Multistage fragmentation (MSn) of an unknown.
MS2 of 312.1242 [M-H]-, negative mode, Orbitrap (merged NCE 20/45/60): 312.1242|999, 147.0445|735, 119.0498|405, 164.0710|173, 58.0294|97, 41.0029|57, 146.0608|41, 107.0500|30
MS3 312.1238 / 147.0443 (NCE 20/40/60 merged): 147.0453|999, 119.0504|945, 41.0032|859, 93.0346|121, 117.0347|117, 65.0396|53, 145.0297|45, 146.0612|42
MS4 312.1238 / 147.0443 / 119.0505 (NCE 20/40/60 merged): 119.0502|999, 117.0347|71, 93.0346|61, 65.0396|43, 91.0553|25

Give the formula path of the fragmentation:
C18H18NO4-, minus C9H11NO2 gives C9H7O2-, minus CO gives C8H7O-
1. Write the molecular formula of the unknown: C18H19NO4
2. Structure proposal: O=C(NCCc1ccc2c(c1)OCO2)c1ccccc1CCO
